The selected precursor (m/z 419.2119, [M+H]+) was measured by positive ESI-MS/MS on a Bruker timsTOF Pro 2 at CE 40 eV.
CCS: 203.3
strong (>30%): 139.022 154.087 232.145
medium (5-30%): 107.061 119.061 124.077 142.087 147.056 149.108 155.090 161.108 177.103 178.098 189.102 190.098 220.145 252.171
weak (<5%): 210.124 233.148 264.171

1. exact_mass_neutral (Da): 418.2039
2. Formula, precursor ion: C21H31N4O3S+
3. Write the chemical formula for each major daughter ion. 232.145 C13H18N3O+; 190.098 C10H12N3O+; 154.087 C8H12NO2+; 142.087 C7H12NO2+; 139.022 C7H7OS+
4. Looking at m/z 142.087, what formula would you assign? C7H12NO2+
5. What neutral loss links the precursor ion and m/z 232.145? C8H13NO2S
6. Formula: C21H30N4O3S
7. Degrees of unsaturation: 9
8. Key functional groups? amide, lactam, methoxy, thiophene, pyrazole
9. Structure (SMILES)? COCCN1C(=O)CC(CNC(=O)c2cc(C)sc2C)C1c1cnn(C(C)C)c1
